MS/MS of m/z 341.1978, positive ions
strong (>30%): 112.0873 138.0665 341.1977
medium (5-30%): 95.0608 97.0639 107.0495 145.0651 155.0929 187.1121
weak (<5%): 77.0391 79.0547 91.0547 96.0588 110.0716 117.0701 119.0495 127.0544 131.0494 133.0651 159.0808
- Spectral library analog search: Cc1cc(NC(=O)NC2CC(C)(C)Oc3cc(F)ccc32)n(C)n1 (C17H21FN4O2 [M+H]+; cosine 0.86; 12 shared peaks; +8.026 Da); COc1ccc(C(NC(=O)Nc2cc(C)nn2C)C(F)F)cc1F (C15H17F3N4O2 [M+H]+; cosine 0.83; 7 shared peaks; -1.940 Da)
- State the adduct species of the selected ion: [M+H]+
- Which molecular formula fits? C19H24N4O2
- Present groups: urea, benzene ring, pyrazole
- Give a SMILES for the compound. Cc1cc(NC(=O)NC2CC3(CCCC3)Oc3ccccc32)n(C)n1
- Instrument: Bruker timsTOF Pro 2
- Collision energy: stepped 20/40/60 eV
- CCS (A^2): 184.6
